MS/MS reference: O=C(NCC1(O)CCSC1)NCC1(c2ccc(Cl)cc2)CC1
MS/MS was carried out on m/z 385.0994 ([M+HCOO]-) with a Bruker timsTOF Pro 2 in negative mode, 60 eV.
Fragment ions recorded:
262.054  5 / 132.052  9 / 132.046  7 / 104.018  100 [C3H6NOS-] / 82.032  9
Collision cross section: 190.6
